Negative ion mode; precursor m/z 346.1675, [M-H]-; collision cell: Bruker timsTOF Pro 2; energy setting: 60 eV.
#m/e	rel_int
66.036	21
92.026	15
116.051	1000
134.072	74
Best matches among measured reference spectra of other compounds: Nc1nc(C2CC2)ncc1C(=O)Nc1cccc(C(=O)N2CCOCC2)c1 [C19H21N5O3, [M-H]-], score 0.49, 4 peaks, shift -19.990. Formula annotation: C20H21N5O. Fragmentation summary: 134.072 C7H8N3-. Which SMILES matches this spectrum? N(c1ccnc(C2CC2)n1)C1CCOC1c1ccnn1-c1ccccc1.
